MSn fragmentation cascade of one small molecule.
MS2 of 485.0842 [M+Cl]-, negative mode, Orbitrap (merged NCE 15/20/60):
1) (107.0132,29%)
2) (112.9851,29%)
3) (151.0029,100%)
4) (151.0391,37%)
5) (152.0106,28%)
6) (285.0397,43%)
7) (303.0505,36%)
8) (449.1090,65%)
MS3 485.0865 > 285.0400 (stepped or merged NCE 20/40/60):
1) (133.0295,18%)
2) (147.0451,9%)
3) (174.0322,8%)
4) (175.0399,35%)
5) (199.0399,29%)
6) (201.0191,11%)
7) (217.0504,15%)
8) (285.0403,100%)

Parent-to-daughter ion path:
C21H22ClO11- -(C6H13ClO5)-> C15H9O6-
Formula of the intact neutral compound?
C21H22O11
Chemical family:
Flavonoid glycosides
Biosynthesis-based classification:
Shikimates and Phenylpropanoids / Flavonoids
Putative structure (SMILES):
CC1OC(OC2C(=O)c3c(O)cc(O)cc3OC2c2ccc(O)c(O)c2)C(O)C(O)C1O
Where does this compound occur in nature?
Smilax glabra, Vitis vinifera, Hypericum perforatum, Engelhardia roxburghiana and 18 more
